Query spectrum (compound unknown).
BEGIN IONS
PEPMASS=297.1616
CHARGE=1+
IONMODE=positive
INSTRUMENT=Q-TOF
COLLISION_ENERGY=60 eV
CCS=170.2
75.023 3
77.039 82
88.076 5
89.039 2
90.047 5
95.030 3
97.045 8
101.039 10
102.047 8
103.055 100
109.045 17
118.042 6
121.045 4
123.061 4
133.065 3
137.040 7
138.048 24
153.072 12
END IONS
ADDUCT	[M+H]+
FORMULA	C15H21FN2O3
SMILES	COc1cccc(F)c1C(C)NCC(=O)N1CCOCC1
